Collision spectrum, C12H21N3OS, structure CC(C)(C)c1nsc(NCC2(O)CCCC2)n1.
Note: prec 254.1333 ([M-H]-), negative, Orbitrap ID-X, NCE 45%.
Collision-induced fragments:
strong (>30%): 41.0141 139.0871
medium (5-30%): 156.0595 [C6H10N3S-]
weak (<5%): 55.0297 57.9752 87.0017 [C2H3N2S-] 121.0766 254.1326 [C12H20N3OS-]
